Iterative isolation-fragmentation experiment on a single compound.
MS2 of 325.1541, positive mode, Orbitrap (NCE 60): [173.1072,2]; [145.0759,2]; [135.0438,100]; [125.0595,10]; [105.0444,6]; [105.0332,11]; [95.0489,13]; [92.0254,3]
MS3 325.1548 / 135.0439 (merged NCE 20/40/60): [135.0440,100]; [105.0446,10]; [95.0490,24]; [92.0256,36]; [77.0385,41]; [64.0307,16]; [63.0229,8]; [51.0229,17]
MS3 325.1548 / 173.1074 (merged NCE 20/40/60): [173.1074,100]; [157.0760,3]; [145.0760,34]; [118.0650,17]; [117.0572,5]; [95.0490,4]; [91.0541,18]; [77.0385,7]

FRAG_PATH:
C19H21N2O3+, minus C11H14N2O gives C8H7O2+
C19H21N2O3+, minus C8H8O3 gives C11H13N2+
1. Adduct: [M+H]+
2. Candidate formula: C19H20N2O3
3. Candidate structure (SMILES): c1(OC)ccc(C(=O)N2N=C(CC)CC2(O)c2ccccc2)cc1
